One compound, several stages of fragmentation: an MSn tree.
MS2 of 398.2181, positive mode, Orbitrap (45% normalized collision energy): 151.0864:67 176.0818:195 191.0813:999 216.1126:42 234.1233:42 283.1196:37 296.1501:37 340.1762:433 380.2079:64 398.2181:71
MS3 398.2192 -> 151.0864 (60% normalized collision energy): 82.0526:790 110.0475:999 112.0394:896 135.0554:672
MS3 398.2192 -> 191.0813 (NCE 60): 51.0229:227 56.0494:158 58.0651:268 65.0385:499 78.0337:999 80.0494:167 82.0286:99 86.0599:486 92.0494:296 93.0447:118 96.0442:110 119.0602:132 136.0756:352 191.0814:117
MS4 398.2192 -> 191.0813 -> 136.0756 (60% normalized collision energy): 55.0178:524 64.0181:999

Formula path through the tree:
C21H28N5O3+ -(C13H17N3O2)-> C8H11N2O+
C21H28N5O3+ -(C11H17N3O)-> C10H11N2O2+ -(C2HNO)-> C8H10NO+
1. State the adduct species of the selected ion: [M+H]+
2. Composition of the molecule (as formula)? C21H27N5O3
3. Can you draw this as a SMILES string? CC1CN(c2ccc(NC(=O)c3ccc(N4CCOCC4)nc3)cn2)CC(C)O1
